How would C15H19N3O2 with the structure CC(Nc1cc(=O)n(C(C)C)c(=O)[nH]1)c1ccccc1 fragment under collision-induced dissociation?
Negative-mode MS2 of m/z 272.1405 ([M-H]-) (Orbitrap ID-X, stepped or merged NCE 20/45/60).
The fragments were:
41.998:134[CNO-] 82.066:27 83.024:28[C3H3N2O-] 145.076:24 168.077:77[C7H10N3O2-] 172.063:43 187.087:40 272.139:999[C15H18N3O2-]
